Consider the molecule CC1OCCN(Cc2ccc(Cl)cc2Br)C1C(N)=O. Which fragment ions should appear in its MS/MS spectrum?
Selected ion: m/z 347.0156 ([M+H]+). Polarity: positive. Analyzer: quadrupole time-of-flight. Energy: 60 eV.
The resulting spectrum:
89.0385	33	C7H5+
123.0003	10	C7H4Cl+
123.1181	2
124.0066	40	C7H5Cl+
202.9265	100	C7H5BrCl+
CCS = 164.1
